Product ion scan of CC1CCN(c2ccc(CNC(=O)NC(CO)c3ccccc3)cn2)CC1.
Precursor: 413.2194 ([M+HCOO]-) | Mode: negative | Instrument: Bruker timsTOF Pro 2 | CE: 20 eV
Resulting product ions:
M/Z:
118.0662,230.1292,337.2045,349.2035,367.2133,413.2181
Relative intensity:
49,15,100,75,40,7
